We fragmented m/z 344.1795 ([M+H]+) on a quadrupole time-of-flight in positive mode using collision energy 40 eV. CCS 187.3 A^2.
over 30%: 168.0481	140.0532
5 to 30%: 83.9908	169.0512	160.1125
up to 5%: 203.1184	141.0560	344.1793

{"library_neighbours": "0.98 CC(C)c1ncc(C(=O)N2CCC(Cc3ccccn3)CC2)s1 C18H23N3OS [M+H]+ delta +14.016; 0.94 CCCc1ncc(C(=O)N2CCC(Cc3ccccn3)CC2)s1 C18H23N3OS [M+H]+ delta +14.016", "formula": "C19H25N3OS", "fragments": "203.1184 C12H15N2O+; 168.0481 C8H10NOS+; 160.1125 C11H14N+; 140.0532 C7H10NS+; 83.9908 C3H2NS+", "name": "2-{[1-(2-tert-butyl-1,3-thiazole-5-carbonyl)piperidin-4-yl]methyl}pyridine", "smiles": "CC(C)(C)c1ncc(C(=O)N2CCC(Cc3ccccn3)CC2)s1"}
